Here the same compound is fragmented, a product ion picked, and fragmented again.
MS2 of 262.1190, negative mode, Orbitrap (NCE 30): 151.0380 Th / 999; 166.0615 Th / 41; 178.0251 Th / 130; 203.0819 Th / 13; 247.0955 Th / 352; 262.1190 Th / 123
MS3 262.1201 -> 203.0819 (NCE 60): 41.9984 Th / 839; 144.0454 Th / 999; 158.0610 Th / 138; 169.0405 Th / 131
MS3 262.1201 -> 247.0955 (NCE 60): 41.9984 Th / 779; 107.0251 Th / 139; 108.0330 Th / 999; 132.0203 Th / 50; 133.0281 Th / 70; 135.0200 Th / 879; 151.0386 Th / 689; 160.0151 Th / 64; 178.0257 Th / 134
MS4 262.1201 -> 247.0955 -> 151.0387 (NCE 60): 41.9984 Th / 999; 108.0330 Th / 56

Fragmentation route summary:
C13H16N3O3- -(C2H5NO)-> C11H11N2O2-
C13H16N3O3- -(CH3)-> C12H13N3O3- -(C6H8O)-> C6H5N3O2-
1. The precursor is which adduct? [M-H]-
2. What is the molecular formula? C13H17N3O3
3. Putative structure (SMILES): COc1ncc(NC(=O)C2CC2(C)C)cc1C(N)=O
